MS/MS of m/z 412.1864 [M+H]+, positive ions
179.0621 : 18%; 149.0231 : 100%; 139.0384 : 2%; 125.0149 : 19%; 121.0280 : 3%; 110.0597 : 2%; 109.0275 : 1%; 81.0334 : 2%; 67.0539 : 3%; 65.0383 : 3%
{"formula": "C22H25N3O5", "fragments": "149.0231 C8H5O3+, 67.0539 C5H7+, 65.0383 C5H5+", "rdbe": "12", "smiles": "Cc1oc(C2CCN(C(=O)c3ccc4c(c3)OCO4)CC2)nc1C(=O)N1CCCC1", "name": "1-(2H-1,3-BENZODIOXOLE-5-CARBONYL)-4-[5-METHYL-4-(PYRROLIDINE-1-CARBONYL)-1,3-OXAZOL-2-YL]PIPERIDINE", "instrument": "Orbitrap ID-X", "collision_energy": "60% (normalized)"}
